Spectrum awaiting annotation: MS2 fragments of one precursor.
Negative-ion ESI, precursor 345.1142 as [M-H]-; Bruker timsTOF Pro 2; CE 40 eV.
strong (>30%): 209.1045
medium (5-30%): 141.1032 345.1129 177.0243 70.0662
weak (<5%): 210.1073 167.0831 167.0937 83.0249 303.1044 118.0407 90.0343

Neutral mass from [M-H]-: 345.1142 + 1.0073 = 346.1215 Da.
Taking C15H18N6O2S from the 88 candidates at 10 ppm (+0.8 ppm error, RDBE 10).
Fragment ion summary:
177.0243 C7H5N4S-, loss of C8H12N2O2
167.0831 C8H11N2O2-, loss of C7H6N4S
141.1032 C7H13N2O-, loss of C8H4N4OS
70.0662 C4H8N-, loss of C11H9N5O2S
All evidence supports C15H18N6O2S with the connectivity CC(=O)N1CCCN(C(=O)Nc2nnc(-c3ccccn3)s2)CC1.
